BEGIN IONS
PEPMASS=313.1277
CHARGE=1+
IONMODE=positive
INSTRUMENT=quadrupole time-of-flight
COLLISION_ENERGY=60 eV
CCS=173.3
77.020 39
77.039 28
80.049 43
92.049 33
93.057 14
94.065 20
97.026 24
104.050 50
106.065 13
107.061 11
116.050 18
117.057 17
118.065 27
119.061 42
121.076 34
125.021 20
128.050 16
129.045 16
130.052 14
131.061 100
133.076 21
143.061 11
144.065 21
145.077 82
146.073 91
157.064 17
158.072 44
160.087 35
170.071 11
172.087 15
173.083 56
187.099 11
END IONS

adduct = [M+H]+
formula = C14H15F3N4O
smiles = Cn1cc(Nc2cccc(NC(=O)CCC(F)(F)F)c2)cn1
